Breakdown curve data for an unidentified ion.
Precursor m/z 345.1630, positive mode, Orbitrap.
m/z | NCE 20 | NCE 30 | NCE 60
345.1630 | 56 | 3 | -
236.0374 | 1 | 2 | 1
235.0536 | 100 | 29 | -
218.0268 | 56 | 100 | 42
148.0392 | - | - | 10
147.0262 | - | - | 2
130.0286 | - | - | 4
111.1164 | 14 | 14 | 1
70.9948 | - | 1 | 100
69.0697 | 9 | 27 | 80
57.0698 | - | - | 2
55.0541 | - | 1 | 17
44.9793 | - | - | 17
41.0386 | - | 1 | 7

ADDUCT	[M+H]+
FRAGMENTS	235.0536 C11H11N2O2S+; 218.0268 C11H8NO2S+; 111.1164 C8H15+; 69.0697 C5H9+; 55.0541 C4H7+
FORMULA	C19H24N2O2S
SMILES	CC1(C)CCCCC1NCc1csc(-c2cccc(C(=O)O)c2)n1
